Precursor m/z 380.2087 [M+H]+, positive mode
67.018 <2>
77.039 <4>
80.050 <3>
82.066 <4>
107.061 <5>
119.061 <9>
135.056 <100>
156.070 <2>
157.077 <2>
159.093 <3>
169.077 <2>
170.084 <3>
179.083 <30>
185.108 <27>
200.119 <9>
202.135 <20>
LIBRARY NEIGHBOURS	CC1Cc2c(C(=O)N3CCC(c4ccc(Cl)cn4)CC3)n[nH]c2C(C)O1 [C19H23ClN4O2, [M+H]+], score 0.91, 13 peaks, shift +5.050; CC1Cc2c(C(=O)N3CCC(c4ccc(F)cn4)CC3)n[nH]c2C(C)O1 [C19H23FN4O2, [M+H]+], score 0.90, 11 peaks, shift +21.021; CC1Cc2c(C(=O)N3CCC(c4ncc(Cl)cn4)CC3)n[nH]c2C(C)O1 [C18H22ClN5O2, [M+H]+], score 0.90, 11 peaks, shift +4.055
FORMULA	C21H25N5O2
GROUPS	amide; benzene ring; piperidine; imidazole; pyrazole
SMILES	CC1Cc2c(C(=O)N3CCC(c4nc5ccccc5[nH]4)CC3)n[nH]c2C(C)O1
INSTRUMENT	Bruker timsTOF Pro 2
COLLISION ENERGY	60 eV
CCS	194.4
